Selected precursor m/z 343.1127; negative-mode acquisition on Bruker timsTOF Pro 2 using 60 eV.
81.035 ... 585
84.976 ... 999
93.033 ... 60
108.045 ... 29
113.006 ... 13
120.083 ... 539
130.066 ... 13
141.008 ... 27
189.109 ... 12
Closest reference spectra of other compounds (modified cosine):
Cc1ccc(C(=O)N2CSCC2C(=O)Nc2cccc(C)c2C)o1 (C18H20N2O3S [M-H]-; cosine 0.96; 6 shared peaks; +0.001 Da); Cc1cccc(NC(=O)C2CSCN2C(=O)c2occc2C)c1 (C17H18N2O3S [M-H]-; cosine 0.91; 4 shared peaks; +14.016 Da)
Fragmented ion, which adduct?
[M-H]-
Monoisotopic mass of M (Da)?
344.1195
Formula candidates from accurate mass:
C13H23F3N2OS2 (-1.2 ppm), C18H20N2O3S (+1.5 ppm), C13H24ClF2N2O2P (-9.4 ppm); 82 CHNOPSFCl formulas within 10 ppm
Elemental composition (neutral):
C18H20N2O3S
Resolved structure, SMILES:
Cc1ccc(NC(=O)C2CSCN2C(=O)c2ccc(C)o2)c(C)c1
